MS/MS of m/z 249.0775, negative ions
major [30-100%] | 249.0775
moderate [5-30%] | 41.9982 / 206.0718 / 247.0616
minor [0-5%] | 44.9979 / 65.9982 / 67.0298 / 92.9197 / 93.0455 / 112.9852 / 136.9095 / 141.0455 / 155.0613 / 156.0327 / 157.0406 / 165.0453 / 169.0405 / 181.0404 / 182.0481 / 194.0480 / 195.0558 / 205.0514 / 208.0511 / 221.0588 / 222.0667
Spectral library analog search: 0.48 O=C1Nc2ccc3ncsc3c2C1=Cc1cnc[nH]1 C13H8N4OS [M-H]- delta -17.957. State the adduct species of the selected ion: [M-H]-. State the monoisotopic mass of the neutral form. 250.0855. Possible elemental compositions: C13H14O5 (+2.6 ppm), C14H10N4O (-2.7 ppm), C7H7FN10 (+3.4 ppm), C11H16F2O2S (+3.5 ppm); 9 CHNOPSFCl formulas within 5 ppm. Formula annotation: C14H10N4O. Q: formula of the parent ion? C14H9N4O-. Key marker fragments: 41.9982 = cyanate. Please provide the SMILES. Cc1[nH]c(=O)c(C#N)cc1-c1ccc2nccn2c1. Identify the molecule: Olprinone. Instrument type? Orbitrap ID-X. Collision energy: merged NCE 20/45/60.
